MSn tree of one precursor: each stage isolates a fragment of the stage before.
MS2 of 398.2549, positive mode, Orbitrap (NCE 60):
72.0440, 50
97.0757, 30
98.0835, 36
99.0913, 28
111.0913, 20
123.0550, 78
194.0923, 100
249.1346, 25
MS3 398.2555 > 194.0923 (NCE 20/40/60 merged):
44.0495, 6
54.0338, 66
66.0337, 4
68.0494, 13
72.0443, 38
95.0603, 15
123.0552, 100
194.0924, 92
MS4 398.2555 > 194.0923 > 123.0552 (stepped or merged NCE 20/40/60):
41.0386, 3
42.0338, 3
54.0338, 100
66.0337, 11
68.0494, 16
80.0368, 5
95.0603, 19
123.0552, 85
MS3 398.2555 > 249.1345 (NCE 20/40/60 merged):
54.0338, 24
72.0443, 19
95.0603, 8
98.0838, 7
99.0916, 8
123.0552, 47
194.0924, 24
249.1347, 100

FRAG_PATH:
C22H32N5O2+ -(C13H20N2)-> C9H12N3O2+ -(C3H5NO)-> C6H7N2O+
C22H32N5O2+ -(C10H15N)-> C12H17N4O2+
Identify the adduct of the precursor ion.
[M+H]+
Which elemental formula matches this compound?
C22H31N5O2
Putative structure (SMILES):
CCCCN(C(=O)Cn1nc(C(=O)N2CCN(C)CC2)cc1C)c1ccccc1
